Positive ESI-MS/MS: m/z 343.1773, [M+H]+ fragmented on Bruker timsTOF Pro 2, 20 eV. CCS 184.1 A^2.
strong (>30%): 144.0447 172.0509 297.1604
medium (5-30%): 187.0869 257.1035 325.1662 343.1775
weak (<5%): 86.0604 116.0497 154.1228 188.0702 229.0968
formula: C18H22N4O3
smiles: O=C(c1ccc(-n2ccnn2)cc1)N1CCOCC1C1CCCC1O
